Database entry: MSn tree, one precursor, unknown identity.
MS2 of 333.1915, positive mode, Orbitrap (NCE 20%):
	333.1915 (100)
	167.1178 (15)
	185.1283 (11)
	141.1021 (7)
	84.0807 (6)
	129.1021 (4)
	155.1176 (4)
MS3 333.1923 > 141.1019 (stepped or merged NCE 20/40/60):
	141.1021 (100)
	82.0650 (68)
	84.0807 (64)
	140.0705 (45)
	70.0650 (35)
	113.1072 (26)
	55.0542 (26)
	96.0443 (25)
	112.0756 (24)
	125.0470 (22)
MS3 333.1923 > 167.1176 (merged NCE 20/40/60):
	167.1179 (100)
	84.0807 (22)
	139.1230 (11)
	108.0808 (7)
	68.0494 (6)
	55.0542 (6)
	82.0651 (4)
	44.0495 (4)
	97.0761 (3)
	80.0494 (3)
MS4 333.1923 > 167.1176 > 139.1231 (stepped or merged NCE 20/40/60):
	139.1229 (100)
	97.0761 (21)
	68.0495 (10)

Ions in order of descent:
C17H25N4O3+ -(C10H12N2O2)-> C7H13N2O+
C17H25N4O3+ -(C8H10N2O2)-> C9H15N2O+ -(CO)-> C8H15N2+
Ion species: [M+H]+. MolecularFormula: C17H24N4O3. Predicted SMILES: COc1cncc(C(=O)NC2CN(C3CCCN(C)C3=O)C2)c1C.
